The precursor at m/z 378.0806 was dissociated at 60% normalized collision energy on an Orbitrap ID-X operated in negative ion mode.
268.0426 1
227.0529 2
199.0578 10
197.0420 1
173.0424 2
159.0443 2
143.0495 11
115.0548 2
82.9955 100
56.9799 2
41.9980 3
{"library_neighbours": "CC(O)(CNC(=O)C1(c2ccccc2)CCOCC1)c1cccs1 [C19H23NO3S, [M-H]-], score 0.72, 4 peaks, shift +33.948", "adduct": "[M-H]-", "candidate_formulas": "C21H17NO4S (+0.1 ppm), C13H13N7O7 (+0.6 ppm), C9H17F3N5O6P (+2.7 ppm); 72 CHNOPSFCl formulas within 5 ppm", "formula": "C21H17NO4S", "fragments": "199.0578 C13H11S-; 82.9955 C4H3S-", "smiles": "c1ccsc1C1C(=C(O)c2ccc(C)cc2)C(=O)C(=O)N1Cc1ccco1"}
